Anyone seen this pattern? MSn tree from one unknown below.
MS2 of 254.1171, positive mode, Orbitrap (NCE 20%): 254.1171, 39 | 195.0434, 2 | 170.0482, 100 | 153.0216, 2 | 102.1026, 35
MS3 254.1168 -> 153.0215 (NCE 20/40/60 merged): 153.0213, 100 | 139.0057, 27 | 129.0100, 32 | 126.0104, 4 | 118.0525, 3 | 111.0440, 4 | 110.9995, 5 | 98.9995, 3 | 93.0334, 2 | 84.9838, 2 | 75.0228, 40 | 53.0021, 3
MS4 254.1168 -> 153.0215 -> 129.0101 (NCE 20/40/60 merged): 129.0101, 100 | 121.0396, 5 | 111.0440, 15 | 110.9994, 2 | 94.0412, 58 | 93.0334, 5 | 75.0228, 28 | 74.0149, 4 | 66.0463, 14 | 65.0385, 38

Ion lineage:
C11H17ClN5+ -(C4H11N3)-> C7H6ClN2+
Adduct	[M+H]+
Formula	C11H16ClN5
Class	Organic nitrogen compounds > Organonitrogen compounds > Guanidines
Name	chlorguanide
Smiles	CC(C)N=C(N)N=C(N)Nc1ccc(Cl)cc1
